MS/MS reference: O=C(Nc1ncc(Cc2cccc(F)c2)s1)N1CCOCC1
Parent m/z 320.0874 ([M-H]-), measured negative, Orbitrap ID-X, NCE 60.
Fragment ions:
over 30%: 154.0615, 97.9939, 41.9981
5 to 30%: 180.0280, 173.0513, 146.0405, 124.0510, 86.0604, 65.0139, 57.9751, 56.0500, 41.0140
